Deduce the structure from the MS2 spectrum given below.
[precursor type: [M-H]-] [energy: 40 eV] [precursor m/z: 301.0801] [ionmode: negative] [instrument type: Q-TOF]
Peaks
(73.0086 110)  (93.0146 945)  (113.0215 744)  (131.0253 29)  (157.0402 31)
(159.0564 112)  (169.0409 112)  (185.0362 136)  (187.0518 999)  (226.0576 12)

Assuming [M-H]-, subtracting the adduct gives 301.0801 + 1.0073 = 302.0874 Da for the neutral.
10 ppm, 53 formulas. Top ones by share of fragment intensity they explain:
C9H12F2N8S 0.0 ppm, 100%
C16H12F2N2O2 +2.3 ppm, 100%
C14H17F2O3P -3.2 ppm, 99%
C15H17ClF2O2 -3.8 ppm, 99%
C11H13ClF2N6 +5.1 ppm, 100%
Explained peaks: C16H12F2N2O2 ties C9H12F2N8S. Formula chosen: C16H12F2N2O2 (+2.3 ppm, RDBE 11).
Subformula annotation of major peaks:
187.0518 C10H7N2O2-, loss of C6H4F2
169.0409 C10H5N2O-, loss of C6H6F2O
159.0564 C9H7N2O-, loss of C7H4F2O
157.0402 C9H5N2O-, loss of C7H6F2O
113.0215 C6H3F2-, loss of C10H8N2O2
93.0146 C6H2F-, loss of C10H9FN2O2
73.0086 C6H-, loss of C10H10F2N2O2
Fragmentation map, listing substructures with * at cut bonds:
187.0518 *C(=O)Nc1ccc2c(c1)CCC(=O)N2
159.0564 *Nc1ccc2c(c1)CCC(=O)N2
113.0215 *c1ccc(F)cc1F
The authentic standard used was 2,4-difluoro-N-(2-oxo-1,2,3,4-tetrahydroquinolin-6-yl)benzamide, C16H12F2N2O2, SMILES O=C1CCc2cc(NC(=O)c3ccc(F)cc3F)ccc2N1.
